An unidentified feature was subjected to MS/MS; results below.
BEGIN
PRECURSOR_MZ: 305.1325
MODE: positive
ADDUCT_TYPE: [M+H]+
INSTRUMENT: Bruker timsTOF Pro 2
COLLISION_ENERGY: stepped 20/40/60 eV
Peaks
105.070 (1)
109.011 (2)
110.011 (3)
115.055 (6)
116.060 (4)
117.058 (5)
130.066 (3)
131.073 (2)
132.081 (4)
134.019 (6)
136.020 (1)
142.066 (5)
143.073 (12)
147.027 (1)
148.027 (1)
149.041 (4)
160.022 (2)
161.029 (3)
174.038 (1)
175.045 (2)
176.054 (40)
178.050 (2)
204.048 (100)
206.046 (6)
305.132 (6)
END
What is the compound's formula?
C16H20N2O2S
SMILES:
Cc1sc(-n2cccc2)c(C(=O)NCC2CCOC2)c1C
